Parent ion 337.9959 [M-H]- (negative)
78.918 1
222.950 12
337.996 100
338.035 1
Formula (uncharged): C13H14BrN3OS. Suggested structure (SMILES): CC(C)(C)c1nsc(NC(=O)c2ccccc2Br)n1. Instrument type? Orbitrap ID-X. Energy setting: NCE 20%.
